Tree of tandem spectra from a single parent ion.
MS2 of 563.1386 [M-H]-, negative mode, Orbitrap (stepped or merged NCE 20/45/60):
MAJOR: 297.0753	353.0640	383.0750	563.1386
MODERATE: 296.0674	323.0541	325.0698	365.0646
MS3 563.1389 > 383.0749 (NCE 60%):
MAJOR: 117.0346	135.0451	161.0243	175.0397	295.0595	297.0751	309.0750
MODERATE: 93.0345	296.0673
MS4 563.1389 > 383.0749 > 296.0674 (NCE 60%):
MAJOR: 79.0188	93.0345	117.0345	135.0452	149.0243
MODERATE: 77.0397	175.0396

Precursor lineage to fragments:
C26H27O14- -(C6H12O6)-> C20H15O8- -(C3H3O3)-> C17H12O5-
formula: C26H28O14
smiles: O=c1cc(-c2ccc(O)cc2)oc2c(C3OCC(O)C(O)C3O)c(O)c(C3OC(CO)C(O)C(O)C3O)c(O)c12
name: Schaftoside
